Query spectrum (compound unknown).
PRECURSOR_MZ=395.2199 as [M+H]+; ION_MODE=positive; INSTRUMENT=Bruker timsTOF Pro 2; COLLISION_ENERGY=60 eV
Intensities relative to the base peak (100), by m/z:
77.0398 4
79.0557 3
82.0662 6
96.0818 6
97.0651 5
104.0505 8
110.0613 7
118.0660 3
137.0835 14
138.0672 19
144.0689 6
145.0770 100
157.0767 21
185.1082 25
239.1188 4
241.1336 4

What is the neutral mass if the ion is [M+H]+? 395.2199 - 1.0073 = 394.2126 Da.
Against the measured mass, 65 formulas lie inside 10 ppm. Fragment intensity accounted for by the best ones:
C18H27FN6O3 -0.6 ppm, 98%
C19H31N4O3P -1.9 ppm, 98%
C21H26N6O2 +2.3 ppm, 100%
Scoring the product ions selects C21H26N6O2 (mass error +2.3 ppm, RDBE 12).
Which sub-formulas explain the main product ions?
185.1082 C12H13N2+, loss of C9H14N4O2
157.0767 C10H9N2+, loss of C11H18N4O2
145.0770 C9H9N2+, loss of C12H18N4O2
138.0672 C6H8N3O+, loss of C15H19N3O
137.0835 C6H9N4+, loss of C15H18N2O2
110.0613 C6H8NO+, loss of C15H19N5O
104.0505 C7H6N+, loss of C14H21N5O2
So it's Cn1cc(CCC(=O)NC2CC(Cn3ccnc3-c3ccccc3)CC2O)nn1, which fits C21H26N6O2.
Exact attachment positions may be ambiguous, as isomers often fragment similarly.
